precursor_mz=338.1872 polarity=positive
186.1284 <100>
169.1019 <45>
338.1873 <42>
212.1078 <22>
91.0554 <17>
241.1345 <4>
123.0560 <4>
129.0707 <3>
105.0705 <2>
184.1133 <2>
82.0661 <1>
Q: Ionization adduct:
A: [M+H]+
Q: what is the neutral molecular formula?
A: C20H23N3O2
Q: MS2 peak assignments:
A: 212.1078 C14H14NO+; 186.1284 C13H16N+; 169.1019 C13H13+; 123.0560 C6H7N2O+; 91.0554 C7H7+
Q: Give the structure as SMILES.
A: CCc1onc(C)c1NC(=O)N1C2C=C(c3ccccc3)CC1CC2
Q: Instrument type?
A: Bruker timsTOF Pro 2
Q: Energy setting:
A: 20 eV
Q: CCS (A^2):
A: 185.3
